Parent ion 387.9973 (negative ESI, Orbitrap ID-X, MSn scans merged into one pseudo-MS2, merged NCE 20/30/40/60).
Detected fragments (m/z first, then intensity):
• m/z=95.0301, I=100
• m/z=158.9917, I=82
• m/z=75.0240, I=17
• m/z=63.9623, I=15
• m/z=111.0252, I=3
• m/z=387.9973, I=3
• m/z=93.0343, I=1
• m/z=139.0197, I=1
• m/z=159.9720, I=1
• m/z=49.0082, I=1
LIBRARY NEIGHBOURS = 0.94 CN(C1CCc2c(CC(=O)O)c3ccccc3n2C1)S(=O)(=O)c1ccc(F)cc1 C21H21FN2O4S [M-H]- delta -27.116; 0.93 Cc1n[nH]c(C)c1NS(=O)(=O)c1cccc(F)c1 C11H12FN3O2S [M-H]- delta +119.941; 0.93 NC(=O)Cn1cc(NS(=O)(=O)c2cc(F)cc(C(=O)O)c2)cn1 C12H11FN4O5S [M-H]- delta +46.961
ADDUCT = [M-H]-
CANDIDATE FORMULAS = C11H13F2NO8S2 (-1.3 ppm), C10H9ClN7O6P (+1.4 ppm), C16H14Cl2FNO3S (-2.5 ppm), C16H9FN3O4PS (+2.7 ppm), C17H11NO6S2 (+4.6 ppm); 98 CHNOPSFCl formulas within 5 ppm
FORMULA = C16H14Cl2FNO3S
FRAGMENTS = 158.9917 C6H4FO2S-, 95.0301 C6H4F-, 75.0240 C6H3-, 63.9623 O2S-
SMILES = O=C(CCCS(=O)(=O)c1ccc(F)cc1)Nc1cccc(Cl)c1Cl
